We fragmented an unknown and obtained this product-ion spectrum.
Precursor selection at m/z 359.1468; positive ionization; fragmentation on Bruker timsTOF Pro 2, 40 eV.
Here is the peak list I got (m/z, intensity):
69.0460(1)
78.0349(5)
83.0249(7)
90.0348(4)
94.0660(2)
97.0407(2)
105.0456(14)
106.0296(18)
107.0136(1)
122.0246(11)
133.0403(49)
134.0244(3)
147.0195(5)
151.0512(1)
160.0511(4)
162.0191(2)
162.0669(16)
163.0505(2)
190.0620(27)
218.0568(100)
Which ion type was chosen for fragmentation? [M+H]+. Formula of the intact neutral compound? C16H18N6O4. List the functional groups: amide; pyridine. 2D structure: Cc1noc(COc2ccc(C(=O)N(C)C(C)c3nc(C)no3)cn2)n1.
